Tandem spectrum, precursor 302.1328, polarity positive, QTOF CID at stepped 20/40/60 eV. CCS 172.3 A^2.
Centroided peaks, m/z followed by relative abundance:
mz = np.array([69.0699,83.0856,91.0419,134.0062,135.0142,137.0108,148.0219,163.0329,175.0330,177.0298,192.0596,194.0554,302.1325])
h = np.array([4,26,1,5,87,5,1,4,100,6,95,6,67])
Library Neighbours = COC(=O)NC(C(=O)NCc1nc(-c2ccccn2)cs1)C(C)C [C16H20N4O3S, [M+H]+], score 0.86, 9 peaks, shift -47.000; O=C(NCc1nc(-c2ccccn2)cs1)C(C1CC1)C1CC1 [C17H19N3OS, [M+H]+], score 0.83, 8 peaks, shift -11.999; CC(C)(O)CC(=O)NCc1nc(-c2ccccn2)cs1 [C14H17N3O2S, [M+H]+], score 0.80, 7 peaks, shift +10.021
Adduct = [M+H]+
Neutral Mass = 301.1249
Formula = C16H19N3OS
Smiles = C=C(C)CC(C)C(=O)NCc1nc(-c2ccccn2)cs1
